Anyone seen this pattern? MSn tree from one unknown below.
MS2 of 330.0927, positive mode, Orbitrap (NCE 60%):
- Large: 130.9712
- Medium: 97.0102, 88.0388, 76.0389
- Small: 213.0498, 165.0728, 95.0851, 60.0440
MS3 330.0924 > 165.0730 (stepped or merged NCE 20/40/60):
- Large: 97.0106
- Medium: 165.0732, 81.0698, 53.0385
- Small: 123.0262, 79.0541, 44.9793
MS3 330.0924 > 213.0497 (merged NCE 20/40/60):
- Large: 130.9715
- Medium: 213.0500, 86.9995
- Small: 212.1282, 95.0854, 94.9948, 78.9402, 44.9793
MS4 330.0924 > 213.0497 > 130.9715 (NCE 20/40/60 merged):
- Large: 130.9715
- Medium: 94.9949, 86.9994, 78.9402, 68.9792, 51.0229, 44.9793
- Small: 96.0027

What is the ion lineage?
C15H21ClNO3S+ -(C5H8ClNO3)-> C10H13S+
C15H21ClNO3S+ -(C4H7NO3)-> C11H14ClS+ -(C6H10)-> C5H4ClS+
{"adduct": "[M+H]+", "formula": "C15H20ClNO3S", "smiles": "C1CCCCC1(CN(CC(=O)O)C(C)=O)c1ccc(Cl)s1"}
